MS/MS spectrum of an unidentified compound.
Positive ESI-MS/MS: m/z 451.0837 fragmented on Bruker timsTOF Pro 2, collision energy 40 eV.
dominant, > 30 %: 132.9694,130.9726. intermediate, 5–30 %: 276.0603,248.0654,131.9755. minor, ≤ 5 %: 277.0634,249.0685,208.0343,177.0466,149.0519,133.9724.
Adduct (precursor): [M+H]+. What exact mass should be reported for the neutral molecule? 450.0751. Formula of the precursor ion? C20H21ClFN4OS2+. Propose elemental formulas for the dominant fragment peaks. 276.0603 C13H11FN3OS+; 208.0343 C9H7FN3S+. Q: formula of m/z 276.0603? C13H11FN3OS+. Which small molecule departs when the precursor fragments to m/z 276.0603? C7H10ClNS. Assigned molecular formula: C20H20ClFN4OS2. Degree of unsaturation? 12. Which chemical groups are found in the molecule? amide; thioether; benzene ring; thiophene; aryl fluoride; aryl chloride. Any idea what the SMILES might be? c1(SCC(=O)N(CC)Cc2ccc(Cl)s2)nnc(-c2ccccc2F)n1C1CC1.
